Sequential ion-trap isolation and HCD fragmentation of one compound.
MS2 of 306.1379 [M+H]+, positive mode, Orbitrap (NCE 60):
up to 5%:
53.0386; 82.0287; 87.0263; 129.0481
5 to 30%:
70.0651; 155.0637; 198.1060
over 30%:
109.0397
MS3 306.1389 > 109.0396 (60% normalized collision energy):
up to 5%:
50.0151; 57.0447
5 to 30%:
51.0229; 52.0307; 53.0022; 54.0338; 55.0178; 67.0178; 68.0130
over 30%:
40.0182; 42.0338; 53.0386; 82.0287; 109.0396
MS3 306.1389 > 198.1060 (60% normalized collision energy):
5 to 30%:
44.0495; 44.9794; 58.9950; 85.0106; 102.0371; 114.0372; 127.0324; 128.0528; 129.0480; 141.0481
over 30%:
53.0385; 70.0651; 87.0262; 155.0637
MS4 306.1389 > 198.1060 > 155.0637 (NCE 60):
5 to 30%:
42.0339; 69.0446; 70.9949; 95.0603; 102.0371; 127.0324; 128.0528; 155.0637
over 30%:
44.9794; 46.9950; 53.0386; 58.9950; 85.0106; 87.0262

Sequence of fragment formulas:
C14H20N5OS+ -(C9H15N3S)-> C5H5N2O+
C14H20N5OS+ -(C5H4N2O)-> C9H16N3S+ -(C2H5N)-> C7H11N2S+
{"formula": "C14H19N5OS", "smiles": "Cc1nc(N2CCN(C(=O)c3cn[nH]c3C)CC2)sc1C"}
